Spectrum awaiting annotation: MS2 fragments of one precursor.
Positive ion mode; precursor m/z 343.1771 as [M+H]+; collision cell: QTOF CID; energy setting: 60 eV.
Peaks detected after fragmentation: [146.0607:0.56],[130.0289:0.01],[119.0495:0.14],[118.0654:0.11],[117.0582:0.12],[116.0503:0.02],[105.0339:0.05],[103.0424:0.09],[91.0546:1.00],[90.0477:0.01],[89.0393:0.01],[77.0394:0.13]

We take [M+H]+, so the intact neutral weighs 343.1771 - 1.0073 = 342.1698 Da.
Accurate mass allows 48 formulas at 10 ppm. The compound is C18H22N4O3 (+1.8 ppm, 10 rings plus double bonds).
Given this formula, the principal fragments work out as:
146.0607 C9H8NO+, loss of C9H15N3O2
119.0495 C8H7O+, loss of C10H16N4O2
118.0654 C8H8N+, loss of C10H15N3O3
117.0582 C8H7N+, loss of C10H16N3O3
105.0339 C7H5O+, loss of C11H18N4O2
103.0424 C7H5N+, loss of C11H18N3O3
91.0546 C7H7+, loss of C11H16N4O3; benzyl/tropylium
77.0394 C6H5+, loss of C12H18N4O3; phenyl
Suggested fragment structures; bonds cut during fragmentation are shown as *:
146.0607 *Cc1ccc(OC)c(C#N)c1
119.0495 *Cc1ccc(OC)c(*)c1
118.0654 *Cc1ccc(*)c(C#N)c1
117.0582 *Cc1ccc(*)c(C#N)c1
With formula C18H22N4O3, the structure that explains the spectrum is c1c(OC2COCC2NCc2ccc(OC)c(C#N)c2)cnn1CC.
